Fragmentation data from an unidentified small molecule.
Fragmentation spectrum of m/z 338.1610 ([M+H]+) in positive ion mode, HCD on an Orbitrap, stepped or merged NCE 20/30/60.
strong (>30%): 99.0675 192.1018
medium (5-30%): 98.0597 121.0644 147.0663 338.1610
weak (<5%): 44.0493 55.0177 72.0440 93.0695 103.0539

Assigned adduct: [M+H]+. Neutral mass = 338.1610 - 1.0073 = 337.1537 Da.
5 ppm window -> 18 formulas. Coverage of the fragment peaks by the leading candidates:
C18H19N5O2 -0.4 ppm, 100%
C17H23NO6 +3.5 ppm, 93%
C15H20FN5O3 -3.8 ppm, 100%
Fragment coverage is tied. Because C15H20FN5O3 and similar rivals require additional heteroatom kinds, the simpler C18H19N5O2 is chosen (-0.4 ppm; RDBE 12).
Explained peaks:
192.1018 C11H14NO2+, loss of C7H6N4
147.0663 C7H7N4+, loss of C11H13NO2
121.0644 C8H9O+, loss of C10H11N5O
98.0597 C5H8NO+, loss of C13H12N4O
72.0440 C3H6NO+, loss of C15H14N4O
Fragment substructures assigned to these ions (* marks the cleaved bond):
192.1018 *CCNC(=O)C(C)Oc1ccccc1
147.0663 *n1ccnc1-c1cnccn1
121.0644 *C(C)Oc1ccccc1
98.0597 *CCNC(=O)C(*)C
Match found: C18H19N5O2 / CC(Oc1ccccc1)C(=O)NCCn1ccnc1-c1cnccn1
